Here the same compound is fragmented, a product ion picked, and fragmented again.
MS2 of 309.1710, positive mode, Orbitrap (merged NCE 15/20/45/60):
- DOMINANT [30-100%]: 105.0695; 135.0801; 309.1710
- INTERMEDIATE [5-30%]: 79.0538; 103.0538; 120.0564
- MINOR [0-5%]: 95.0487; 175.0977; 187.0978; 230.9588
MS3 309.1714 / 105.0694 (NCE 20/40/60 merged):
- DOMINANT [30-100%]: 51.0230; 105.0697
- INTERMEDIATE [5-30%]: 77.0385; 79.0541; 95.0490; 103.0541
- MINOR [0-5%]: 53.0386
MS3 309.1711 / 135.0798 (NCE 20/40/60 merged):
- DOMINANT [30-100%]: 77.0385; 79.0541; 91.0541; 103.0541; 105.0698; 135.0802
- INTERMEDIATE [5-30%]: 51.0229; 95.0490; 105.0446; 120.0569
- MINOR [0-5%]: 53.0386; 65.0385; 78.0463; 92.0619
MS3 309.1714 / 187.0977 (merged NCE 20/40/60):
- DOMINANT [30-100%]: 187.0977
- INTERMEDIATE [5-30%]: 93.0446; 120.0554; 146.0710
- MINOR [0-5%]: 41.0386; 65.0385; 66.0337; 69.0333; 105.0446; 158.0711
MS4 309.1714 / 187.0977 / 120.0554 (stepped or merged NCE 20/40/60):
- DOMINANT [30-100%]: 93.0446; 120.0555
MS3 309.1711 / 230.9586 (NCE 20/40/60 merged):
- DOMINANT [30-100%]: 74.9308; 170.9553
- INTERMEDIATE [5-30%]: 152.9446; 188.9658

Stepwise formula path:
C18H21N4O+, minus C10H12N4O gives C8H9+
C18H21N4O+, minus C9H10N4 gives C9H11O+
C18H21N4O+, minus C8H10O gives C10H11N4+, minus C4H5N gives C6H6N3+
Q: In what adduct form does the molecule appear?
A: [M+H]+
Q: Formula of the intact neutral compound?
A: C18H20N4O
Q: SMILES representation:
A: C1CC1c1cc2c(NCCc3cccc(OC)c3)nccn2n1
